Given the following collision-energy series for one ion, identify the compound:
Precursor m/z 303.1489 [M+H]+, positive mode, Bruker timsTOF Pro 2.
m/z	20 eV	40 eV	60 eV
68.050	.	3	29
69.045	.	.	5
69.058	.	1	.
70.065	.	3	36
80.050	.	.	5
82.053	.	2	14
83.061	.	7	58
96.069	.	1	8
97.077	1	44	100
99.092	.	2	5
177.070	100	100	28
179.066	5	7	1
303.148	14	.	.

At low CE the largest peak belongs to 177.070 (C6H13N2O2S+); by high CE, 97.077 (C5H9N2+) is largest.
FRAGMENTS: 177.070 C6H13N2O2S+; 97.077 C5H9N2+; 83.061 C4H7N2+; 82.053 C4H6N2+; 70.065 C4H8N+; 68.050 C4H6N+
FORMULA: C12H22N4O3S
SMILES: CC(C)(C)c1nc(CN2CCN(S(C)(=O)=O)CC2)no1
